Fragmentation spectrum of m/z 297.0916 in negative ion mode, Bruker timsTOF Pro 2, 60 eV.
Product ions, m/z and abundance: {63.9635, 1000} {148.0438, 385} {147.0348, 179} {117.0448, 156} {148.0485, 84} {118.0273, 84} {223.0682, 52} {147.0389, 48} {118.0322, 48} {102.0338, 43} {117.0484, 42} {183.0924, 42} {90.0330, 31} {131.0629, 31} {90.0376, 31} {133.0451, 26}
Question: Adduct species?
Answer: [M-H]-
Question: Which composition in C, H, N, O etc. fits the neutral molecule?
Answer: C13H18N2O4S
Question: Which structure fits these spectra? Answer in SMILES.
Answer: CONC(=O)c1cccc(S(=O)(=O)NC2CCCC2)c1
